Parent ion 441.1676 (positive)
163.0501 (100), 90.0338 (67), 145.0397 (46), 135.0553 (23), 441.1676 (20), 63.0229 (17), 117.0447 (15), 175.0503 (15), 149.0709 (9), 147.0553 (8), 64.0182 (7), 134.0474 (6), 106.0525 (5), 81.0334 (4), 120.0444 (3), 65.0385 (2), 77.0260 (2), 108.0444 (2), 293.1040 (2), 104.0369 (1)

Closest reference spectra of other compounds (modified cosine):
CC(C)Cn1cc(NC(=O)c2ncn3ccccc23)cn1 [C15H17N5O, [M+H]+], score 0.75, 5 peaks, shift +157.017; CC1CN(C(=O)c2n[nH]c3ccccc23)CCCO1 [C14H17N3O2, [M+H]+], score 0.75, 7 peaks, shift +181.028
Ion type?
[M+H]+
Determine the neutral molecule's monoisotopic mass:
440.1597
Elemental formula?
C24H20N6O3
Enter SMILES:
c1ccc2cc(C(=O)Nc3ccc(NC(=O)c4cnc5cc(OC)ccn45)c(C)c3)nn2c1
Instrument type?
Orbitrap ID-X, MSn scans merged into one pseudo-MS2
Energy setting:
merged NCE 20/40/45/60
